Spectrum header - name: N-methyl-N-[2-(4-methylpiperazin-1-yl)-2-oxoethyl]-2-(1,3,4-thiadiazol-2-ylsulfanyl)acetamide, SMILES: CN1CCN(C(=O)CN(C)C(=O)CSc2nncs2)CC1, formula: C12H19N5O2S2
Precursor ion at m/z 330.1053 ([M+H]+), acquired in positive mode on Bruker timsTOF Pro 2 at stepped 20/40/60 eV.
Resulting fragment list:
(99.092; 3) C5H11N2+
(101.108; 33) C5H13N2+
(112.040; 7) C5H6NO2+
(130.974; 15) C3H3N2S2+
(144.989; 4)
(158.969; 100) C4H3N2OS2+
(172.145; 27) C8H18N3O+
(202.011; 7) C6H8N3OS2+
(212.140; 14) C10H18N3O2+
(230.005; 47) C7H8N3O2S2+
(330.106; 23) C12H20N5O2S2+
